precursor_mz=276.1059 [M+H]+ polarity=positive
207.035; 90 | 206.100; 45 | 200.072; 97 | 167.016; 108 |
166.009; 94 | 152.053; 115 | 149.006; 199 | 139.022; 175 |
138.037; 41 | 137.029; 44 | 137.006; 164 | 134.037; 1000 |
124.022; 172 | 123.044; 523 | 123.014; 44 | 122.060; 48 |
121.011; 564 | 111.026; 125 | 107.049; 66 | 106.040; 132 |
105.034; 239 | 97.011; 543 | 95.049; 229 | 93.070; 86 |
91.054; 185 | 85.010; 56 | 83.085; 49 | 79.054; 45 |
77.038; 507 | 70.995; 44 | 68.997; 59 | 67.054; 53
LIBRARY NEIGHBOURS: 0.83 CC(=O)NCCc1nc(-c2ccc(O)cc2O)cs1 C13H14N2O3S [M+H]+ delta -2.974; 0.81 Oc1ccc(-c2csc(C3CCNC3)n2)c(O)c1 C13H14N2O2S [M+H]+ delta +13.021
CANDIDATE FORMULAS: C8H17N7S2 (-0.2 ppm), C15H17NO2S (+2.3 ppm), C9H20Cl2FN3O (+6.8 ppm), C10H17F4NOS (+7.0 ppm), C8H14FN7OS (+7.9 ppm); 25 CHNOPSFCl formulas within 10 ppm
FORMULA: C15H17NO2S
SMILES: c1(O)ccc(-c2csc(C3CCCCC3)n2)c(O)c1
INSTRUMENT: Bruker timsTOF Pro 2
COLLISION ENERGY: 60 eV
CCS: 163.9
